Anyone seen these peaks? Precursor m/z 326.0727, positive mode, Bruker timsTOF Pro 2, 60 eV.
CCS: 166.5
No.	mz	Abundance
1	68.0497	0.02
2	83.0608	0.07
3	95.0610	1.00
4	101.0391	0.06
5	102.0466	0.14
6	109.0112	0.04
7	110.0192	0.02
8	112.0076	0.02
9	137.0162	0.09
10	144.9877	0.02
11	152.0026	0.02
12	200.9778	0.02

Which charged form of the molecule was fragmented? [M+H]+
Candidate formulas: C14H16ClN3O2S (+0.8 ppm), C9H19ClF2NO5P (-1.0 ppm), C8H17F2NO8S (+3.5 ppm), C11H14ClF2N3O4 (+4.1 ppm), C11H20ClN3O2S2 (-9.6 ppm); 80 CHNOPSFCl formulas within 10 ppm
Molecular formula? C14H16ClN3O2S
Annotation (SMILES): O=S1(=O)CC(N(C)Cc2ccnn2C)c2cc(Cl)ccc21
Assigned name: 5-chloro-3-{methyl[(1-methyl-1H-pyrazol-5-yl)methyl]amino}-2,3-dihydro-1lambda6-benzothiophene-1,1-dione
